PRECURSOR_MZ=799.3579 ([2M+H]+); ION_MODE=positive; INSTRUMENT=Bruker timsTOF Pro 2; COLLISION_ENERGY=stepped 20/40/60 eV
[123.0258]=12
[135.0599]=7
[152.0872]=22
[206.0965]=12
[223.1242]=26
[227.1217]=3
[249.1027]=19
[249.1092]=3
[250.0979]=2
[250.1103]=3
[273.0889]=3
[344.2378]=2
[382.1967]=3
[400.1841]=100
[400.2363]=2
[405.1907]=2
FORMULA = C22H23F2N3O2
FRAGMENTS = 223.1242 C12H16FN2O+, 152.0872 C9H11FN+, 135.0599 C9H8F+
SMILES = O=C(NC1CCN(C(=O)c2ccccc2F)CC1)NC1CC1c1cccc(F)c1
NAME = 1-[1-(2-fluorobenzoyl)piperidin-4-yl]-3-[2-(3-fluorophenyl)cyclopropyl]urea
